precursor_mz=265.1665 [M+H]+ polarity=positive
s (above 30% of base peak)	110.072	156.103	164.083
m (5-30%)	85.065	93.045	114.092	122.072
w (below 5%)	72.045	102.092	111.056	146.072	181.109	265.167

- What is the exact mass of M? 264.1586
- Candidate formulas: C13H20N4O2 (+2.3 ppm), C13H28OS2 (+4.0 ppm), C12H25ClN2O2 (-4.7 ppm), C8H21ClN8 (+5.5 ppm); 7 CHNOPSFCl formulas within 10 ppm
- Formula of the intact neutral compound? C13H20N4O2
- What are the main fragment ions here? 164.083 C8H10N3O+, 156.103 C8H14NO2+, 122.072 C6H8N3+, 110.072 C5H8N3+, 93.045 C5H5N2+
- Groups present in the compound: amide; pyrimidine
- Translate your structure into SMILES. Cc1ccnc(NC(=O)CCNC(=O)CC(C)C)n1
- Identify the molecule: 3-methyl-N-{2-[(4-methylpyrimidin-2-yl)carbamoyl]ethyl}butanamide
- Instrument: Bruker timsTOF Pro 2
- CE: stepped 20/40/60 eV
- Collision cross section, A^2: 164.1
